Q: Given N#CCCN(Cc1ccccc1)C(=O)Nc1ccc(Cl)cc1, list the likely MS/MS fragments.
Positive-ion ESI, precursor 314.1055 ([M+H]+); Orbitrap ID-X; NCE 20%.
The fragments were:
Product m/z;Abundance
83.060;4.1
91.054;100.0
120.081;34.8
161.107;7.8
164.026;5.4
218.073;2.1
314.105;77.7
